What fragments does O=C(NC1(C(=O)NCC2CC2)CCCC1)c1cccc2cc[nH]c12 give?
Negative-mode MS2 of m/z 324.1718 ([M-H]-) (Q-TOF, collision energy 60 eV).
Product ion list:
# +++ (over 30%)
141.0460 116.0504
# ++ (5 to 30%)
159.0568 128.0723 114.0352
